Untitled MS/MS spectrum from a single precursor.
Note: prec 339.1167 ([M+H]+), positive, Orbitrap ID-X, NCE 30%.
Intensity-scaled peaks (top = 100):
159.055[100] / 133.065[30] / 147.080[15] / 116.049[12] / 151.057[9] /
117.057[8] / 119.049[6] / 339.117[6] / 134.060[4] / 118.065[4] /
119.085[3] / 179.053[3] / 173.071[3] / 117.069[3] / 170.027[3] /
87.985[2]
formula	C19H18N2O2S
groups	ketone, thioether, benzene ring
smiles	Cc1ccc(C)c(C(=O)CSc2nnc(-c3ccccc3C)o2)c1
